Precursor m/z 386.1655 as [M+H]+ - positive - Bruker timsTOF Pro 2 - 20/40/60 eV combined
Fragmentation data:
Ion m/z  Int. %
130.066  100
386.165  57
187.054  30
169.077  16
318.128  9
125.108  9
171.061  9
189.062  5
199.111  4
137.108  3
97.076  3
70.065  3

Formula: C19H23N5O2S
Smiles: CCn1nc(C)c(S(=O)(=O)N2CC(n3ccnc3)Cc3ccccc32)c1C
Name: 1-[(1-ethyl-3,5-dimethyl-1H-pyrazol-4-yl)sulfonyl]-3-(1H-imidazol-1-yl)-1,2,3,4-tetrahydroquinoline
